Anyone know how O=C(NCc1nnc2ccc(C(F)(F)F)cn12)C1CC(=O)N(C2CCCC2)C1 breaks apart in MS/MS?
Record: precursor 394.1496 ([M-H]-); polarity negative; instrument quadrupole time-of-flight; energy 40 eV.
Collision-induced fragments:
(95.006 40)
(119.005 51)
(126.010 192)
(146.016 298) (C7HFN3-)
(161.033 41)
(166.023 138) (C7H2F2N3-)
(186.028 999) (C7H3F3N3-)
(394.149 60) (C18H19F3N5O2-)
Ion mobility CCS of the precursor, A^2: 190.2
